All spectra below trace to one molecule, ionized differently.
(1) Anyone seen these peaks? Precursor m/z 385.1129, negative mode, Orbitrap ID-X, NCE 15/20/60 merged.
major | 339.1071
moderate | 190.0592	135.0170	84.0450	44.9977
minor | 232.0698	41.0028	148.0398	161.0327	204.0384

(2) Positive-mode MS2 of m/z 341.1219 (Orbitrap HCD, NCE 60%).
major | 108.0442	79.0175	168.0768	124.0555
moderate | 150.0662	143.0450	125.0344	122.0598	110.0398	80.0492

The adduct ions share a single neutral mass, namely 340.1147 from 385.1129 as [M+HCOO]-; 340.1146 from 341.1219 as [M+H]+.
FORMULA	C15H15F3N4O2
FRAGMENTS	from the [M+H]+ precursor, 150.0662 C7H8N3O+; 122.0598 C7H8NO+; 108.0442 C6H6NO+; 80.0492 C5H6N+; 79.0175 C5H3O+
SMILES	c1(CCC(=O)N2CCn3nc(C(F)(F)F)cc3C2)ccc(=O)[nH]c1
